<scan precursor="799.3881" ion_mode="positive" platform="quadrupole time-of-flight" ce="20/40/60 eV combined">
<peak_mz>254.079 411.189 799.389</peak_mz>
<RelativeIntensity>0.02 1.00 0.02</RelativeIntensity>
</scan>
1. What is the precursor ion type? [2M+Na]+
2. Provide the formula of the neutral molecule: C21H28N2O5
3. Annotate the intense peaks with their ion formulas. 411.189 C21H28N2NaO5+
4. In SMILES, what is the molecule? CCOc1cccc2cc(C(C)NC(=O)N3CCOC4(CCOCC4)C3)oc12
